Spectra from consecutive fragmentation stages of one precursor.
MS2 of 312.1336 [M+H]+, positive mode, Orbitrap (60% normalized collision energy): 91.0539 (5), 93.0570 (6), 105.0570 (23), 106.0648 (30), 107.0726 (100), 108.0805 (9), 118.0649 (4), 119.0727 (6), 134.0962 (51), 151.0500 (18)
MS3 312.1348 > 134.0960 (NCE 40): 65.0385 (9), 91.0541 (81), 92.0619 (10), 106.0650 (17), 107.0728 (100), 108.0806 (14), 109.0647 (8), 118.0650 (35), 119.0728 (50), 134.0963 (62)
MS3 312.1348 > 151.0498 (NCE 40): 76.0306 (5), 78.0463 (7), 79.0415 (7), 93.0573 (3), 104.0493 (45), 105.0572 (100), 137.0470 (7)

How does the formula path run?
C17H18N3O3+ -(C8H6N2O3)-> C9H12N+
C17H18N3O3+ -(C10H11NO)-> C7H7N2O2+
Question: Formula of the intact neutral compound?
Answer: C17H17N3O3
Question: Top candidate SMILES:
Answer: Cc1cccc(NC2CCN(c3cccc([N+](=O)[O-])c3)C2=O)c1
